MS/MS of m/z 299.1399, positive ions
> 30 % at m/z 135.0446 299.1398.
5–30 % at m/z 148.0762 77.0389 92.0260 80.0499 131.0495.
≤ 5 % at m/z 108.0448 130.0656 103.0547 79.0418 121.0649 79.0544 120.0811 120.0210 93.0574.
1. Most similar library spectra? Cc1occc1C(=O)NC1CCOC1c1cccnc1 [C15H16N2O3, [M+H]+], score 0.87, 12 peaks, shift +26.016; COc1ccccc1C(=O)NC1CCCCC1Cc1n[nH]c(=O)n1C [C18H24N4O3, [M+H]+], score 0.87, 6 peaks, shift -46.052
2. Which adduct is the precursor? [M+H]+
3. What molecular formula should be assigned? C17H18N2O3
4. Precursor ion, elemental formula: C17H19N2O3+
5. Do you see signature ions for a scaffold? 135.0446 = methylenedioxybenzyl or methoxybenzoyl; 77.0389 = phenyl
6. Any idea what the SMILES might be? COc1ccccc1C(=O)NC1CCOC1c1cccnc1
7. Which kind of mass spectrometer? Bruker timsTOF Pro 2
8. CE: stepped 20/40/60 eV
9. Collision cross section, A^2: 173.0
